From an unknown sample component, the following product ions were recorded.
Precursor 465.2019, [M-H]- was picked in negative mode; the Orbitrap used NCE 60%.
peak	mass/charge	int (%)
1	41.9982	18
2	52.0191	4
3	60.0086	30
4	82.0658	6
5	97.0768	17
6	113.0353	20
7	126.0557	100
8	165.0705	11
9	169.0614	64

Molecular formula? C26H30N2O6. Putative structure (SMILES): CC(C)(C)OC(=O)NC1(C(=O)O)CCN(C(=O)OCC2c3ccccc3-c3ccccc32)CC1.
